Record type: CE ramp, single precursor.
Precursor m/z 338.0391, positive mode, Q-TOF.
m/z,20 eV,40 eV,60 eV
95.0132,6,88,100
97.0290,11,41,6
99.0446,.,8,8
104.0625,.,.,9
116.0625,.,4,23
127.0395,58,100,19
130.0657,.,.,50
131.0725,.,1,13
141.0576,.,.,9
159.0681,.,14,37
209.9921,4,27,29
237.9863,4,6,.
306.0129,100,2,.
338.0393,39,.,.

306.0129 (C14H13BrNO2+) rules the low-energy spectrum, and 95.0132 (C5H3O2+) rules the high-energy one.
Ionization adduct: [M+H]+. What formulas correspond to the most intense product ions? 306.0129 C14H13BrNO2+; 209.9921 C9H9BrN+; 159.0681 C10H9NO+; 130.0657 C9H8N+; 127.0395 C6H7O3+; 116.0625 C9H8+; 97.0290 C5H5O2+; 95.0132 C5H3O2+. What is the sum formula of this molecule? C15H16BrNO3. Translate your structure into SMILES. COC(=O)C1(C(=O)N2CCc3ccc(Br)cc3C2)CC1. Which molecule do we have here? methyl 1-(7-bromo-1,2,3,4-tetrahydroisoquinoline-2-carbonyl)cyclopropane-1-carboxylate.
